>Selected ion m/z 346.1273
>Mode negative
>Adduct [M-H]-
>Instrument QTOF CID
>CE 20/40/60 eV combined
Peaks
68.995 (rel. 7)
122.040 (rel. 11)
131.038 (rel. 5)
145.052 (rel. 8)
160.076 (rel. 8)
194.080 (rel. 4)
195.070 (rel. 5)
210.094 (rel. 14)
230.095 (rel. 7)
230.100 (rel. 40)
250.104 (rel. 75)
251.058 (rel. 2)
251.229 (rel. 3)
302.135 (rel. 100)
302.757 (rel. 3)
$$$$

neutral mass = 347.1344
candidate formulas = C14H23ClFN5S (-0.3 ppm), C16H20F3NO4 (+0.4 ppm), C9H20F3N7O2S (-1.6 ppm), C12H22N5O5P (-3.7 ppm), C9H17F4N7O3 (+4.8 ppm); 68 CHNOPSFCl formulas within 10 ppm
formula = C16H20F3NO4
fragments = 302.135 C15H19F3NO2-, 250.104 C14H14F2NO-, 230.095 C14H14O3-, 194.080 C8H11F3NO-, 160.076 C10H10NO-, 131.038 C8H5NO-, 68.995 CF3-
neutral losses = CO2 (carbon dioxide) to 302.135
smiles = COc1cccc(C(C(=O)O)N2CCC(OC)(C(F)(F)F)CC2)c1
name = 2-[4-methoxy-4-(trifluoromethyl)piperidin-1-yl]-2-(3-methoxyphenyl)acetic acid
